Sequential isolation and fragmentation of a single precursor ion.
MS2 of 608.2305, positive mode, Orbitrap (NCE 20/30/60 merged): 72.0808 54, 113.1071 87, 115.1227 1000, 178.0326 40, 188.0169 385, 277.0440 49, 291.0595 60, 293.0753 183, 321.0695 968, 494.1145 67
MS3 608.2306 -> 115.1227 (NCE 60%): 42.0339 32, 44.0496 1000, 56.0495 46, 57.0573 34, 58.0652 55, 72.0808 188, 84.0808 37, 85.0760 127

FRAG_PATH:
C32H33F3N5O2S+ -(C26H18F3N3O2S)-> C6H15N2+
Adduct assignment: [M+H]+. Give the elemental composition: C32H32F3N5O2S. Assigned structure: CCN1CCN(Cc2ccc(NC(=O)c3ccc(C)c(NC(=O)c4cncc(-c5cccs5)c4)c3)cc2C(F)(F)F)CC1. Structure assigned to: ALW-II-41-27.
